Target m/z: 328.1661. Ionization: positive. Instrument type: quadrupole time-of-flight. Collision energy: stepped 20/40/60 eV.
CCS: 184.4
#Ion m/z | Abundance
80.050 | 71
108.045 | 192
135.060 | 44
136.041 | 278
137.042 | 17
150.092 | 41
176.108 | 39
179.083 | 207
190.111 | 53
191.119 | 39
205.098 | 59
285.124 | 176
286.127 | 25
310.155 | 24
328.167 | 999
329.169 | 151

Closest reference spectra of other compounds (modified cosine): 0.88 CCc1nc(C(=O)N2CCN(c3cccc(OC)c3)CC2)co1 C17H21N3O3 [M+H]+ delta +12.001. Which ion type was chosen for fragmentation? [M+H]+. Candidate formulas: C18H21N3O3 (+1.6 ppm), C13H21F4N3O2 (+5.6 ppm), C14H27ClFNO4 (-7.5 ppm); 36 CHNOPSFCl formulas within 10 ppm. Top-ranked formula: C18H21N3O3. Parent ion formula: C18H22N3O3+. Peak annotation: 285.124 C16H17N2O3+; 179.083 C9H11N2O2+; 136.041 C7H6NO2+; 108.045 C6H6NO+; 80.050 C5H6N+. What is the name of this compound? 1-(5-cyclopropyl-1,3-oxazole-4-carbonyl)-4-(3-methoxyphenyl)piperazine. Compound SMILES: COc1cccc(N2CCN(C(=O)c3ncoc3C3CC3)CC2)c1.
